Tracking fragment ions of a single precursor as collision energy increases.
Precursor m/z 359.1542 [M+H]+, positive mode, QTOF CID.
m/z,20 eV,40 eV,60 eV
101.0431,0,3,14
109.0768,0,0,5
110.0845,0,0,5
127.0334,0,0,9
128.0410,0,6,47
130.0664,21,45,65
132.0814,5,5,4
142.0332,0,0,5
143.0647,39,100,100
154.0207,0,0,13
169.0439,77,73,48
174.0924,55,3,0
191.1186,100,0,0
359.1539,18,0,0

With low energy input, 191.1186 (C11H15N2O+) is the prominent product ion; with high energy input, 143.0647 (C6H11N2S+) is.
{"fragments": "191.1186 C11H15N2O+; 174.0924 C11H12NO+; 169.0439 C7H9N2OS+; 154.0207 C6H6N2OS+; 143.0647 C6H11N2S+; 130.0664 C9H8N+; 128.0410 C5H8N2S+", "formula": "C18H22N4O2S", "smiles": "CCc1nc(NC(=O)NC(CO)Cc2c[nH]c3ccccc23)sc1C"}
